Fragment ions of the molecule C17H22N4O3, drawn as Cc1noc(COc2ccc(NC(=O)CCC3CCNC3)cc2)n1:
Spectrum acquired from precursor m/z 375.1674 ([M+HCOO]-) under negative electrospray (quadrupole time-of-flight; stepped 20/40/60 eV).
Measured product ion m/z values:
BIG PEAKS: m/z 134.025; 232.119
MID-SIZE PEAKS: m/z 106.029; 233.129; 329.163
